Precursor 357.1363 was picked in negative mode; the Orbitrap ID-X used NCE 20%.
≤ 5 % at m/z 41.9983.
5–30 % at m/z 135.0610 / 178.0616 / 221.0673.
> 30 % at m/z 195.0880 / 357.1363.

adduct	[M-H]-
neutral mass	358.1441
precursor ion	C18H18FN4O3-
fragments	221.0673 C9H9N4O3-; 195.0880 C8H11N4O2-; 178.0616 C8H8N3O2-; 135.0610 C9H8F-
formula	C18H19FN4O3
rdbe	11
groups	amide, benzene ring, pyrrolidine, pyrimidine, aryl fluoride
smiles	O=C(CC=Cc1ccccc1F)NC1CCN(c2cc(=O)[nH]c(=O)[nH]2)C1
